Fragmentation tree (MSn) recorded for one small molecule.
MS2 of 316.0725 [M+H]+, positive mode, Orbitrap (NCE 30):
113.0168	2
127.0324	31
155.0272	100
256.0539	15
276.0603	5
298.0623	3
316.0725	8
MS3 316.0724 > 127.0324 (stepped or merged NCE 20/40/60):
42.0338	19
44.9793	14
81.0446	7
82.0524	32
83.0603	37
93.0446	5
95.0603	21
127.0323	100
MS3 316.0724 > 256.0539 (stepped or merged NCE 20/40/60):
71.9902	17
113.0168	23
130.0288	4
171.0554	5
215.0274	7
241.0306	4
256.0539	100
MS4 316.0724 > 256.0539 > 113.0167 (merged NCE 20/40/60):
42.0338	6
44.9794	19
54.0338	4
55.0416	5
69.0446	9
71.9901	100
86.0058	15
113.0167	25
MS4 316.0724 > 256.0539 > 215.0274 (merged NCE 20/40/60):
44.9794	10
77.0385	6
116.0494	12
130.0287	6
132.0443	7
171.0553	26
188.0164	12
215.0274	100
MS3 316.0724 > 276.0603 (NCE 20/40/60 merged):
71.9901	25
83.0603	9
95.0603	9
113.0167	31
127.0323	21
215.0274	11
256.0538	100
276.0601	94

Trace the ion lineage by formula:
C13H13F3N3OS+ -(C8H6F3NO)-> C5H7N2S+
C13H13F3N3OS+ -(F3H3)-> C13H10N3OS+ -(C9H5NO)-> C4H5N2S+
C13H13F3N3OS+ -(F3H3)-> C13H10N3OS+ -(C2H3N)-> C11H7N2OS+
C13H13F3N3OS+ -(F2H2)-> C13H11FN3OS+
Formula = C13H12F3N3OS
Smiles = FC(F)(F)c1ccccc1NC(=O)CSc1nccn1C
